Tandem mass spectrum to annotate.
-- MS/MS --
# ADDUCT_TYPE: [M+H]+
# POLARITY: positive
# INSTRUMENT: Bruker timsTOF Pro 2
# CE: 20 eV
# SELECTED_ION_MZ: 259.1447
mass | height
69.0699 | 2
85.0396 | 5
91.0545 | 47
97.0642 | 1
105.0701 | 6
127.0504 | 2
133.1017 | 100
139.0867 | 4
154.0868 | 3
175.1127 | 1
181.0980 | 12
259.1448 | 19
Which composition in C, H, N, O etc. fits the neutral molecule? C15H18N2O2. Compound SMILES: CC(C)C(CC(=O)Nc1cnoc1)c1ccccc1. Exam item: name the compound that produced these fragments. 4-methyl-N-(1,2-oxazol-4-yl)-3-phenylpentanamide.
